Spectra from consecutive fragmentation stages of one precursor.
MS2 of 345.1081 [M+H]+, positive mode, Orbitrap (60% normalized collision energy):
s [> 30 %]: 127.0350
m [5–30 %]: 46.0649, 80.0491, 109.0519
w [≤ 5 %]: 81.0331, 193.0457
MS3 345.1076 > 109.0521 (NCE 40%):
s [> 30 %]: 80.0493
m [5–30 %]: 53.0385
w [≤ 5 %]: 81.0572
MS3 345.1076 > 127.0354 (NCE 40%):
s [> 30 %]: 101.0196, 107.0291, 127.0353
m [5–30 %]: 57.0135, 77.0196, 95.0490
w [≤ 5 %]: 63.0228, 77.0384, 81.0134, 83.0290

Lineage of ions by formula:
C15H19F2N2O3S+ -(C9H12F2NO2S)-> C6H7NO+
C15H19F2N2O3S+ -(C8H14N2O3S)-> C7H5F2+
formula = C15H18F2N2O3S
smiles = o1cccc1C(CNS(=O)(=O)Cc1cc(F)ccc1F)N(C)C
